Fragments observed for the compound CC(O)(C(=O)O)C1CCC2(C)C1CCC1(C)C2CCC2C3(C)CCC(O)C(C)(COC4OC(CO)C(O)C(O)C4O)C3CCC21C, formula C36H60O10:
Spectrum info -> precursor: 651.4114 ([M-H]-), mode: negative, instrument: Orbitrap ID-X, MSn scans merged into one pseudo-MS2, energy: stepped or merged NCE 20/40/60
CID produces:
41.003 (95, C2HO-), 55.019 (727, C3H3O-), 59.013 (999, C2H3O2-), 71.013 (546, C3H3O2-), 83.014 (123, C4H3O2-), 89.024 (323, C3H5O3-), 101.024 (835, C4H5O3-), 651.413 (251, C36H59O10-)
